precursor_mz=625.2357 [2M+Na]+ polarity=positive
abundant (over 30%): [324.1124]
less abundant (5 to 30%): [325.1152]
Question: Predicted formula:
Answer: C16H16FN3O2
Question: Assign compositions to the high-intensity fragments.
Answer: 324.1124 C16H16FN3NaO2+
Question: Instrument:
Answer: Bruker timsTOF Pro 2
Question: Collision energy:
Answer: 40 eV
Question: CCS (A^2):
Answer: 243.0
